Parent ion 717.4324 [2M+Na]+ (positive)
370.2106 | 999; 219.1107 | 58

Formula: C19H29N3O3
Fragments: 370.2106 C19H29N3NaO3+, 219.1107 C10H16N2NaO2+
Groups: amide, methoxy, urea, benzene ring
Smiles: COc1ccc(CN(C)C(=O)NCCNC(=O)CC2CCCC2)cc1
Instrument: Bruker timsTOF Pro 2
Collision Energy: stepped 20/40/60 eV
Ccs: 275.3
